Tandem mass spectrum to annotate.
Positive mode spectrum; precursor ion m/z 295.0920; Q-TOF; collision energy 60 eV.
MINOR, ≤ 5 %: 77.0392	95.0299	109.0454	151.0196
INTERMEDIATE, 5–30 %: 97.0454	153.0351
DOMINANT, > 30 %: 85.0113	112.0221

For [M+H]+ the neutral molecule weighs 295.0920 - 1.0073 = 294.0847.
Mass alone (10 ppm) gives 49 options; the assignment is C14H15FN2O2S, error +3.0 ppm, RDBE 8.
Working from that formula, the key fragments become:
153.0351 C8H6FO2+, loss of C6H10N2S
112.0221 C5H6NS+, loss of C9H10FNO2
97.0454 C6H6F+, loss of C8H10N2O2S
Best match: Cc1ncsc1CN(C)Cc1ccc(F)cc1C(=O)O [C14H15FN2O2S]
